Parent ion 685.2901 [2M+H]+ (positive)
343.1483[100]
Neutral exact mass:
342.1402
Which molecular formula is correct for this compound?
C19H22N2O2S
MS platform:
Bruker timsTOF Pro 2
Collision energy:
20 eV
CCS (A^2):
272.4
